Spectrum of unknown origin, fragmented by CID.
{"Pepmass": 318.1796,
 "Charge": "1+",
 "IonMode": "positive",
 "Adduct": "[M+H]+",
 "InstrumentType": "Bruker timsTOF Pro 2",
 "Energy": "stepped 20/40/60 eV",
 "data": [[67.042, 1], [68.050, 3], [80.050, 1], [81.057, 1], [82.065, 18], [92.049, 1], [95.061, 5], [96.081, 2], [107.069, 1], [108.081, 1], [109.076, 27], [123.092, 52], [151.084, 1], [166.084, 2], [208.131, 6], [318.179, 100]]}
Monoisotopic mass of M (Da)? 317.1715. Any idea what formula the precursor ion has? C15H23F3N3O+. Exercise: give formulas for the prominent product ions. 208.131 C10H17F3N+, 123.092 C7H11N2+, 109.076 C6H9N2+, 82.065 C5H8N+. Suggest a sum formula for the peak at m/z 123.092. C7H11N2+. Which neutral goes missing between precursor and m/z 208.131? C5H6N2O. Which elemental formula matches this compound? C15H22F3N3O. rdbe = 5. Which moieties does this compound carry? amide; piperidine; pyrazole; trifluoromethyl. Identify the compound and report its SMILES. c1nn(C)cc1C(C)(C)C(=O)N1CCCC(CC(F)(F)F)C1.
